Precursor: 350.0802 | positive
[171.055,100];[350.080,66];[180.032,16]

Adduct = [M+H]+
Formula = C18H12ClN5O
Smiles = O=C(Nc1cccc2ncccc12)c1ncn(-c2ccc(Cl)cc2)n1
Instrument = Orbitrap ID-X
Collision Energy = stepped or merged NCE 20/45/60
